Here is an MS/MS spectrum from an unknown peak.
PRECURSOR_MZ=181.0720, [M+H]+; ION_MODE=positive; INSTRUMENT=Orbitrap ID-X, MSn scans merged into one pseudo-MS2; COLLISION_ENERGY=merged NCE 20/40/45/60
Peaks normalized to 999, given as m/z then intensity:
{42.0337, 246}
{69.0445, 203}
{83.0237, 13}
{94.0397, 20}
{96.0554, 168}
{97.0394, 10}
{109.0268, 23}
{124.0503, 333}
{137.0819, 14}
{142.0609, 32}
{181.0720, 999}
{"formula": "C7H8N4O2", "smiles": "Cn1c(=O)c2[nH]cnc2n(C)c1=O", "name": "theophylline"}
